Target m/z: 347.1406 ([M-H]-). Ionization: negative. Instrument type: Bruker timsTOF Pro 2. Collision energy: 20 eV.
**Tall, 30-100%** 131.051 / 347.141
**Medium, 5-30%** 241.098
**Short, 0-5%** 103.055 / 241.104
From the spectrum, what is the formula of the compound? C21H20N2O3
Unsaturation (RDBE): 13
functional_groups: amide; lactam; benzene ring
Give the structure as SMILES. O=C(NCc1ccc(N2CCCC2=O)cc1)C1=Cc2ccccc2OC1
